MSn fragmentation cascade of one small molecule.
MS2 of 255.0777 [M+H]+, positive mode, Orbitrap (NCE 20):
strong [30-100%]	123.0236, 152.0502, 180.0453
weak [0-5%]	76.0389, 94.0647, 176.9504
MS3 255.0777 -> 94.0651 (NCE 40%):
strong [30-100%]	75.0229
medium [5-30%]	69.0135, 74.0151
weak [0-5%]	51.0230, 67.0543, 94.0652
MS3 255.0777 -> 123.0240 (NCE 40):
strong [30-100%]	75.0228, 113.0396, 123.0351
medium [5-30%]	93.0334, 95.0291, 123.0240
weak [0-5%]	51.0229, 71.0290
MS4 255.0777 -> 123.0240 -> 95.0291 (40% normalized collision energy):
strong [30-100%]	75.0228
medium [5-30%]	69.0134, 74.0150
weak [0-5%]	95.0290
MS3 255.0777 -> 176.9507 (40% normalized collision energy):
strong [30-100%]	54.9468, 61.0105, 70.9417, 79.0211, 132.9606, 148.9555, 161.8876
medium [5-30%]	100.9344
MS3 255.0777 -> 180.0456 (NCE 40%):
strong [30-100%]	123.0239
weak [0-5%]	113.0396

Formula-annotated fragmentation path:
C11H12FN2O4+ -(C5H4FNO4)-> C6H8N+
C11H12FN2O4+ -(C4H8N2O3)-> C7H4FO+ -(CO)-> C6H4F+
C11H12FN2O4+ -(C2H5NO2)-> C9H7FNO2+
formula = C11H11FN2O4
smiles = O=C(O)CNC(=O)CNC(=O)c1ccc(F)cc1
